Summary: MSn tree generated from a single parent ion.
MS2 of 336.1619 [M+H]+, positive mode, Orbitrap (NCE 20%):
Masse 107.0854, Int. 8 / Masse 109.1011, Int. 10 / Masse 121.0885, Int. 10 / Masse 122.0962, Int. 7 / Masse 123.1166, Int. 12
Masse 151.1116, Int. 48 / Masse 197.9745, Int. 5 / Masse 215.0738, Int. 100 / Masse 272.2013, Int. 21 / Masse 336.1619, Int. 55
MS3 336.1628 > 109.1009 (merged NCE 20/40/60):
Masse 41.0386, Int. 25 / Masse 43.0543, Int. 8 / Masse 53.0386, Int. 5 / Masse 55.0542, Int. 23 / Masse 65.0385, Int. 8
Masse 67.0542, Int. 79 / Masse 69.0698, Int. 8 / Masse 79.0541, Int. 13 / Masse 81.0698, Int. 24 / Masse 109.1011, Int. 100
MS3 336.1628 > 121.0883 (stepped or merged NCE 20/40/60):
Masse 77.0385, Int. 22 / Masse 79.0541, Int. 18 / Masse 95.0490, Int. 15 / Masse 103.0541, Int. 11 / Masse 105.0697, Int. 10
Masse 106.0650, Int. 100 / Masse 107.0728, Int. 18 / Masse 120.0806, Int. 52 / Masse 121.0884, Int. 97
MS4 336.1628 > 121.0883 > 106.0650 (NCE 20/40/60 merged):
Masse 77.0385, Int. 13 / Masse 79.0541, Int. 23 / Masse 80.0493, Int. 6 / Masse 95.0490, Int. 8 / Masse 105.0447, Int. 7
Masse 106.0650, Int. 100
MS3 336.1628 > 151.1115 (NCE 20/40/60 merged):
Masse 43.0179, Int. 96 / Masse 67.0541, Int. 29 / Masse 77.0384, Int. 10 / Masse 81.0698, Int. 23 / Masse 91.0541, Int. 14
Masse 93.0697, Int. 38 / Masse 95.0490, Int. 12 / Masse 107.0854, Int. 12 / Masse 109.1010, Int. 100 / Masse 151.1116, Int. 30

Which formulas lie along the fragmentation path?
C18H26NO3S+ -(C10H13NO3S)-> C8H13+
C18H26NO3S+ -(C10H15O3S)-> C8H11N+ -(CH3)-> C7H8N+
C18H26NO3S+ -(C8H11NO2S)-> C10H15O+
formula	C18H25NO3S
smiles	Cc1ccc(NS(=O)(=O)CC23CCC(CC2=O)C3(C)C)cc1C
